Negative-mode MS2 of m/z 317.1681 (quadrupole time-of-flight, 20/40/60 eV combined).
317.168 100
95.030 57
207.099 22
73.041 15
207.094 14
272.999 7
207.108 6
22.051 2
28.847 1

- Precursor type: [M-H]-
- Candidate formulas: C18H23FN2O2 (+3.2 ppm), C8H21F3N8O2 (+4.5 ppm), C13H23F5N2O (+7.3 ppm), C13H21F3N6 (-8.2 ppm); 27 CHNOPSFCl formulas within 10 ppm
- Assigned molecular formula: C18H23FN2O2
- SMILES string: O=C(CC1CCCC1)NCC(=O)NC1CC1c1ccc(F)cc1
- Structure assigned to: 2-cyclopentyl-N-({[2-(4-fluorophenyl)cyclopropyl]carbamoyl}methyl)acetamide
